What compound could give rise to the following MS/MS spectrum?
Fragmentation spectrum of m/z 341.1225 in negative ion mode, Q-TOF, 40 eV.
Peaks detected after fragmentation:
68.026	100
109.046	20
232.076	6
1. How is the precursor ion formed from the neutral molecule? [M-H]-
2. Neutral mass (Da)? 342.1292
3. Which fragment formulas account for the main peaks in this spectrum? 232.076 C16H10NO-; 109.046 C7H6F-; 68.026 C2H2N3-
4. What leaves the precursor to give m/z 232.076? C2H5F2N3
5. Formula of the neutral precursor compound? C18H16F2N4O
6. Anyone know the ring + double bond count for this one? 12
7. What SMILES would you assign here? O=C(Cn1cncn1)NC(Cc1cccc(F)c1)c1cccc(F)c1
